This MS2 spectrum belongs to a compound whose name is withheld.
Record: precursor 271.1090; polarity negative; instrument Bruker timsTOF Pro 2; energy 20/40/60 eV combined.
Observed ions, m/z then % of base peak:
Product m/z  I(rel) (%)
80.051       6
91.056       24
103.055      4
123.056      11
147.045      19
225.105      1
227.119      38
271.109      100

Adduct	[M-H]-
Formula	C15H16N2O3
Smiles	Cn1cccc1C(=O)NC(Cc1ccccc1)C(=O)O
Name	(2R)-2-[(1-methyl-1H-pyrrol-2-yl)formamido]-3-phenylpropanoic acid
